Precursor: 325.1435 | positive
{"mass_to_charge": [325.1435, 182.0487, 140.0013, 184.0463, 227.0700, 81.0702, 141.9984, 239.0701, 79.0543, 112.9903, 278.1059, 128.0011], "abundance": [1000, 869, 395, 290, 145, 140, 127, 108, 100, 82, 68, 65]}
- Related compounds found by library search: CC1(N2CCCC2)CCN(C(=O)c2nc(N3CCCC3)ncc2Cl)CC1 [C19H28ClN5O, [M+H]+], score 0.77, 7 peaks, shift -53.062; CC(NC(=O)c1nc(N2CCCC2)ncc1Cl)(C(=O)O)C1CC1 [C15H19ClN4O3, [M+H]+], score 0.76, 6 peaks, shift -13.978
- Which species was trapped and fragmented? [M+H]+
- Candidate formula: C15H21ClN4O2
- Can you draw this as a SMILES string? O=C(NCCC1CCCO1)c1nc(N2CCCC2)ncc1Cl
- Which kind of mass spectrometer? Bruker timsTOF Pro 2
- Which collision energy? 20/40/60 eV combined
- CCS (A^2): 175.1
